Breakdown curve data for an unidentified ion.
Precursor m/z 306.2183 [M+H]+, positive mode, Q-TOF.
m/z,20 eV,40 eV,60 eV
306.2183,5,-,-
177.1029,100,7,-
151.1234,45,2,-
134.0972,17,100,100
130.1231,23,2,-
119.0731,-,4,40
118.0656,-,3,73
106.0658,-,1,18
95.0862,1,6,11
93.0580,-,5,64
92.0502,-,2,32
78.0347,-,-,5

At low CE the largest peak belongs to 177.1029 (C10H13N2O+); by high CE, 134.0972 (C9H12N+) is largest.
Which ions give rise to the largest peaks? 177.1029 C10H13N2O+, 151.1234 C9H15N2+, 134.0972 C9H12N+, 130.1231 C7H16NO+, 119.0731 C8H9N+, 118.0656 C8H8N+, 106.0658 C7H8N+, 95.0862 C7H11+
Assigned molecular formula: C17H27N3O2
Name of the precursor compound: 3-[2-(hydroxymethyl)cyclohexyl]-1-[2-methyl-1-(pyridin-2-yl)propyl]urea
What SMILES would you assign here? CC(C)C(NC(=O)NC1CCCCC1CO)c1ccccn1
